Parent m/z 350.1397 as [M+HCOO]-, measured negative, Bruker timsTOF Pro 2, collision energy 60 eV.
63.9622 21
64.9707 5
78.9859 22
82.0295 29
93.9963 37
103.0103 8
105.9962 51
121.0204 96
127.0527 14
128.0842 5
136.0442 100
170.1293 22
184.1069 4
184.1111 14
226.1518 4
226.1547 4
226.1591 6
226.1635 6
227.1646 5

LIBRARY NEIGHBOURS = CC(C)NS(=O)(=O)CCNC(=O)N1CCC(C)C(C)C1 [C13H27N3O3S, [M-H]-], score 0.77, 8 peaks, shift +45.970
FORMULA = C12H23N3O4S
FRAGMENTS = 136.0442 C4H10NO2S-, 121.0204 C3H7NO2S-, 105.9962 C2H4NO2S-
SMILES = O=S(C)(=O)N(CCCNC(=O)C1CCC(=O)N1)C(C)C
NAME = 5-oxo-N-{3-[N-(propan-2-yl)methanesulfonamido]propyl}pyrrolidine-2-carboxamide
